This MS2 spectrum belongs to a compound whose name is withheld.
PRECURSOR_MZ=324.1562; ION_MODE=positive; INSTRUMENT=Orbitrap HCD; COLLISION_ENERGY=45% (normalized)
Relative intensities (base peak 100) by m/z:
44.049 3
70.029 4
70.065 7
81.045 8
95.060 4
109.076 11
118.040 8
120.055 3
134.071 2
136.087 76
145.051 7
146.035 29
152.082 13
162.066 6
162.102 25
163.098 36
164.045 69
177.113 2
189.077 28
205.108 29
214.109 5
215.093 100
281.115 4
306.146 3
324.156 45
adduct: [M+H]+
formula: C16H17N7O
smiles: Cc1cncnc1N1CCN(C(=O)c2ccc3nccn3n2)CC1
